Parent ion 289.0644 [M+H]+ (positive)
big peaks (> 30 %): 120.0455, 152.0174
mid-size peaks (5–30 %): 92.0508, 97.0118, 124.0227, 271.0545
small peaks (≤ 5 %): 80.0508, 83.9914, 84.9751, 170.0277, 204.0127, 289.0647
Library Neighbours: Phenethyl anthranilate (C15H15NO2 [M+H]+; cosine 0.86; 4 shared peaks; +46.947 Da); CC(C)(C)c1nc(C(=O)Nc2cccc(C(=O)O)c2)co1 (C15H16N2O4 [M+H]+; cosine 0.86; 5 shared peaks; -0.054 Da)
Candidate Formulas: C14H12N2O3S (+0.9 ppm), C11H10F6O2 (-4.8 ppm), C12H17O4PS (-4.8 ppm), C6H11ClF2N6O3 (+7.6 ppm); 56 CHNOPSFCl formulas within 10 ppm
Formula: C14H12N2O3S
Fragments: 271.0545 C14H11N2O2S+; 152.0174 C7H6NOS+; 124.0227 C6H6NS+; 120.0455 C7H6NO+; 92.0508 C6H6N+
Groups: carboxylic acid; amide; benzene ring; thiazole
Smiles: O=C(O)c1ccc(NC(=O)c2csc(C3CC3)n2)cc1
Instrument: Bruker timsTOF Pro 2
Collision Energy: 20/40/60 eV combined
Ccs: 170.9
